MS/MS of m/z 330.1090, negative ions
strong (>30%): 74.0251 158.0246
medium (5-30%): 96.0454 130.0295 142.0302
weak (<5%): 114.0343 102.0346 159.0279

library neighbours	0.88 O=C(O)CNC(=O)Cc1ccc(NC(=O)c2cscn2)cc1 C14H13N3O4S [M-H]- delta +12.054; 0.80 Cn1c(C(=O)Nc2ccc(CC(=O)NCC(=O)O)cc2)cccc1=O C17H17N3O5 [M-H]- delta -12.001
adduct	[M-H]-
neutral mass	331.1168
candidate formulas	C14H19F2N3O2S (-1.0 ppm), C16H17N3O5 (-1.6 ppm), C9H14F5N7O (-5.2 ppm); 57 CHNOPSFCl formulas within 10 ppm
formula	C16H17N3O5
smiles	Cc1nc(C)c(C(=O)Nc2ccc(CC(=O)NCC(=O)O)cc2)o1
instrument	Bruker timsTOF Pro 2
collision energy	60 eV
ccs	183.8
